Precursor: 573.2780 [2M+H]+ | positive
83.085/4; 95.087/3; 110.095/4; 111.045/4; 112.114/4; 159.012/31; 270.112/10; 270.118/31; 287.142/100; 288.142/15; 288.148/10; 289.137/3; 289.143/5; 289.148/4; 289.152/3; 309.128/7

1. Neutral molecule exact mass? 286.1351
2. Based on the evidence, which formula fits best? C13H22N2O3S
3. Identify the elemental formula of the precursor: C26H45N4O6S2+
4. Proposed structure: Cc1cc(S(=O)(=O)N2CCCC(C)C2CN)c(C)o1
5. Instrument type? Bruker timsTOF Pro 2
6. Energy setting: 20/40/60 eV combined
7. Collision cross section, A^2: 239.9
